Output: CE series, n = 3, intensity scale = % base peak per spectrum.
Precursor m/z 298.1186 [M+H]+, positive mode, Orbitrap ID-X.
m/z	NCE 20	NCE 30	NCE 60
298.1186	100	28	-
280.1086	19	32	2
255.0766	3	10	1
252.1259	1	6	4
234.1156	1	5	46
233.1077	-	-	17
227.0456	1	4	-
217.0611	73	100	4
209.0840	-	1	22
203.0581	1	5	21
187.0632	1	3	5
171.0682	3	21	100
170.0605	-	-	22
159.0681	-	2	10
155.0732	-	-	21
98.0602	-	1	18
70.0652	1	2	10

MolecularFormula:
C16H15N3O3
Best-matching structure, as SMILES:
CN(C)C=CC(=O)c1ccnc(-c2ccc([N+](=O)[O-])cc2)c1
